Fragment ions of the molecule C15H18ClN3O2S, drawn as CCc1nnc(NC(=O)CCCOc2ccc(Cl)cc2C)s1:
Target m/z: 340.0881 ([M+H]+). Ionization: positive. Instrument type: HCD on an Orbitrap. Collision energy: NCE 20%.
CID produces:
Dominant [>30%]	130.0431 [C4H8N3S+]
Intermediate [5-30%]	198.0692 [C8H12N3OS+], 211.0518 [C11H12ClO2+], 340.0872 [C15H19ClN3O2S+]
Minor [<5%]	69.0333 [C4H5O+], 193.0412 [C11H10ClO+]
